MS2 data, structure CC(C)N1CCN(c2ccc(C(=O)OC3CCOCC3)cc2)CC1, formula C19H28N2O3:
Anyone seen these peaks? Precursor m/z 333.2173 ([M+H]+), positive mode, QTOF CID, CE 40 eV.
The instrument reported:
over 30%:
164.0712 [C9H10NO2+], 207.1132 [C11H15N2O2+], 249.1607 [C14H21N2O2+]
5 to 30%:
120.0813 [C8H10N+], 163.1236 [C10H15N2+], 205.0976 [C11H13N2O2+], 248.1288 [C14H18NO3+], 291.1705 [C16H23N2O3+]
CCS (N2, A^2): 195.7
